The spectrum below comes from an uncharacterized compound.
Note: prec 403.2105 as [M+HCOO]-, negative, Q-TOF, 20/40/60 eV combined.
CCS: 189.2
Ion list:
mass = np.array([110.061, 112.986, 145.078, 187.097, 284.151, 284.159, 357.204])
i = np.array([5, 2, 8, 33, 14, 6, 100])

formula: C18H26N6O2
smiles: CNC(=O)CC1(O)CCCN(Cc2nnnn2-c2c(C)cccc2C)C1
